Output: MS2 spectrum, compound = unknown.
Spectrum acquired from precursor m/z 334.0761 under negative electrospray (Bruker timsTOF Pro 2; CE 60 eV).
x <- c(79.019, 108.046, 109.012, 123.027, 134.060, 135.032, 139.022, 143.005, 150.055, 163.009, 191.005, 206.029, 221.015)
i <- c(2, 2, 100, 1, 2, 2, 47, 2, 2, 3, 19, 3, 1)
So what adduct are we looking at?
[M-H]-
What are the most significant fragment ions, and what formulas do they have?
139.022 C7H7OS-; 109.012 C6H5S-
Which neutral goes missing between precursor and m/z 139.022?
C9H9NO4
So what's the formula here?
C16H17NO5S
Functional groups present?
carboxylic acid; amide; furan; thiophene
Propose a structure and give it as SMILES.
Cc1oc(CN(C)C(=O)c2cc3c(s2)CCOC3)cc1C(=O)O
